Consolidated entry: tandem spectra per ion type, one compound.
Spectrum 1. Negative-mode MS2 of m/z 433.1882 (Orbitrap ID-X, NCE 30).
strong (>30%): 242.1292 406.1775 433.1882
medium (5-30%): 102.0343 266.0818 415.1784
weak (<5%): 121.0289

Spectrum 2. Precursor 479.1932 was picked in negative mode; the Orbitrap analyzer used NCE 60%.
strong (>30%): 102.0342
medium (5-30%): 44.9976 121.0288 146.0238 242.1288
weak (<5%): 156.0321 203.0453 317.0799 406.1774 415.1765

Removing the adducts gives 434.1955 from 433.1882 as [M-H]-; 434.1950 from 479.1932 as [M+HCOO]-.
Formula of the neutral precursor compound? C24H26N4O4
MS2 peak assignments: from the [M-H]- precursor, 415.1784 C24H23N4O3-; 406.1775 C23H24N3O4-; 242.1292 C14H16N3O-; 121.0289 C7H5O2-
Annotation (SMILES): COC(=O)c1ccc(C(=O)NCc2nn(CCN3CCCC3)c(=O)c3ccccc23)cc1
